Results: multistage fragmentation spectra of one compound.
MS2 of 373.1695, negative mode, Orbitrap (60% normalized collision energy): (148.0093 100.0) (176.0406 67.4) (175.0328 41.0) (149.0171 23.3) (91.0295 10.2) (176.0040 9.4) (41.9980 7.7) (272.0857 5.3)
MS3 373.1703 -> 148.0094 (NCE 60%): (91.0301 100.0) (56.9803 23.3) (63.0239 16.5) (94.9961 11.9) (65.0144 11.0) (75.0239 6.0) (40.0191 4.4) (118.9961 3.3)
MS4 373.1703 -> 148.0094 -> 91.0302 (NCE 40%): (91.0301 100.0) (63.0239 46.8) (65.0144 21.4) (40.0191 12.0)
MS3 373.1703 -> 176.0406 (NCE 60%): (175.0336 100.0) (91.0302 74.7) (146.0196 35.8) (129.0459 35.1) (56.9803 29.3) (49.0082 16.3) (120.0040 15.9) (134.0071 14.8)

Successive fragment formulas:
C19H25N4O2S- -(C12H21N2O2)-> C7H4N2S-
Which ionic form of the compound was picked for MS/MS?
[M-H]-
Molecular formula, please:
C19H26N4O2S
Connectivity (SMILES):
CC(NC(=O)c1ccc(-c2ccn[nH]2)s1)C1(N2CCOCC2)CCCC1
